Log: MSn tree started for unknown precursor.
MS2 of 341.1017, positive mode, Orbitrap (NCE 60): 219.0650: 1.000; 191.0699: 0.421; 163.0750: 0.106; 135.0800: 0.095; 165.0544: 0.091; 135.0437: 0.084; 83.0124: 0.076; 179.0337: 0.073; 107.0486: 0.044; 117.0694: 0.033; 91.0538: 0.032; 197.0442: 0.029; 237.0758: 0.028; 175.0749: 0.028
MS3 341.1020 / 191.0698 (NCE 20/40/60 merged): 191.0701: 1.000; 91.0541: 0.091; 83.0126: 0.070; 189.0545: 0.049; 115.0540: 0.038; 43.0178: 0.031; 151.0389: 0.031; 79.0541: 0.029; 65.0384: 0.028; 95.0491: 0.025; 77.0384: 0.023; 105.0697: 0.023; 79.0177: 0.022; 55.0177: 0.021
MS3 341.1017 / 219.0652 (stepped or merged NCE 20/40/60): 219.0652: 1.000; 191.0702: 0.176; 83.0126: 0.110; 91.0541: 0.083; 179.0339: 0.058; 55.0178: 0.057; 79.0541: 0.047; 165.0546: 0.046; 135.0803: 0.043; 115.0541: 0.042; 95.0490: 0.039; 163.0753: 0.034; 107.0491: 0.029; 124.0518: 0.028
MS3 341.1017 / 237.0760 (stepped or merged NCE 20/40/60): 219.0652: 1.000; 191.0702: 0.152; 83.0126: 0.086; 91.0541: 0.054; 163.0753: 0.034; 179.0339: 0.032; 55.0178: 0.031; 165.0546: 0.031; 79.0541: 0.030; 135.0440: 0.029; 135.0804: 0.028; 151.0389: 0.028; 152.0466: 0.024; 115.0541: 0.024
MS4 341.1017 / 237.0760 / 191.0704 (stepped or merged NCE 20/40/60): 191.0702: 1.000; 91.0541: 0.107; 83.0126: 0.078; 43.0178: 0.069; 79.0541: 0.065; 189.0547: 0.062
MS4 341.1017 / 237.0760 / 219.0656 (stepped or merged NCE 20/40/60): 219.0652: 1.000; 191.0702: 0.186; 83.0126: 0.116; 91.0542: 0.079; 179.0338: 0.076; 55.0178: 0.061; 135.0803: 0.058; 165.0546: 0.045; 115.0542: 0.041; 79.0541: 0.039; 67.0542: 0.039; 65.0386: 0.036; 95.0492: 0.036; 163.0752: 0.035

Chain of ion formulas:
C19H17O6+, minus C8H6O3 gives C11H11O3+
C19H17O6+, minus C7H6O2 gives C12H11O4+
adduct: [M+H]+
formula: C19H16O6
np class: Polyketides / Chromanes / Chromones
smiles: Cc1c(O)c(C)c2occ(Cc3ccc4c(c3)OCO4)c(=O)c2c1O
name: Methylophiopogonone A
